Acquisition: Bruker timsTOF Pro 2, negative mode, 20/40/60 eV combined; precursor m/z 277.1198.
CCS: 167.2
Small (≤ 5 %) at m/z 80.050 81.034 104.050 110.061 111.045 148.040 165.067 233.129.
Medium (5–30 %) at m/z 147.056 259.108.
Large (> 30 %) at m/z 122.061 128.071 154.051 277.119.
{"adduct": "[M-H]-", "formula": "C14H18N2O4", "smiles": "Cc1cc(C)c(C(=O)NC2CCC(C(=O)O)C2)c(=O)[nH]1"}
